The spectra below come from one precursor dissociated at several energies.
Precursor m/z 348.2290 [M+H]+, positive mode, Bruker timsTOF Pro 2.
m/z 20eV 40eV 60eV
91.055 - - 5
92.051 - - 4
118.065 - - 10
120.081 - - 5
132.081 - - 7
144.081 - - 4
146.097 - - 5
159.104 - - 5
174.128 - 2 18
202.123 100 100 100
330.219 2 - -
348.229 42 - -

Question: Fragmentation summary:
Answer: 202.123 C13H16NO+; 174.128 C12H16N+; 118.065 C8H8N+
Question: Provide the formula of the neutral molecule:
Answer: C19H29N3O3
Question: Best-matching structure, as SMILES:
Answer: O=C(NCC1(CO)COCCN1)c1ccc(N2CCCCCC2)cc1
